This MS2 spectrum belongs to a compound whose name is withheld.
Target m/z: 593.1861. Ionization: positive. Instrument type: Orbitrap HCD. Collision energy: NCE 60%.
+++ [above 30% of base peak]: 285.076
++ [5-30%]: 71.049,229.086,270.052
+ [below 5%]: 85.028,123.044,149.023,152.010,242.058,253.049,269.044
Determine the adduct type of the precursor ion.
[M+H]+
What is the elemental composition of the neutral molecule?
C28H32O14
Double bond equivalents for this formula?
13
Into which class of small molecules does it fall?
Isoflavonoids / Isoflavonoid O-glycosides
In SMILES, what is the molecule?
COc1ccc(-c2coc3cc(OC4OC(COC5OC(C)C(O)C(O)C5O)C(O)C(O)C4O)cc(O)c3c2=O)cc1
